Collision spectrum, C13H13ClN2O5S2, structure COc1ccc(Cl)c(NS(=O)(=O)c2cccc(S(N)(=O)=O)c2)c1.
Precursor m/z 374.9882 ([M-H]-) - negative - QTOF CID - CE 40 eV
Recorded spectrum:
# major [>30%]
155.0049, 259.0188, 260.0271
# moderate [5-30%]
156.0221 [C7H7ClNO-], 180.0459, 196.0635, 232.0307, 374.9898 [C13H12ClN2O5S2-]
CCS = 173.1
